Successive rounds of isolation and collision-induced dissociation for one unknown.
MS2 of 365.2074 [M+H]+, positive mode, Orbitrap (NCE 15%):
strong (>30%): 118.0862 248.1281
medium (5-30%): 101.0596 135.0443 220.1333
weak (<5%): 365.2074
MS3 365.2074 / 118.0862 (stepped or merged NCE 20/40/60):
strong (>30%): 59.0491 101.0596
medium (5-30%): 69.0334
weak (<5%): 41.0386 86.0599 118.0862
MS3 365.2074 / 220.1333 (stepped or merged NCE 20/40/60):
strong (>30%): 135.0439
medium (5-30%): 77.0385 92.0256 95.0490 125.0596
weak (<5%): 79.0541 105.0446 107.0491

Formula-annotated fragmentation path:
C19H29N2O5+, minus C14H17NO3 gives C5H12NO2+
C19H29N2O5+, minus C6H11NO3 gives C13H18NO2+
1. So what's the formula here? C19H28N2O5
2. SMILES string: COC(=O)CCCNC(=O)C(CC(C)C)NC(=O)c1ccc(OC)cc1
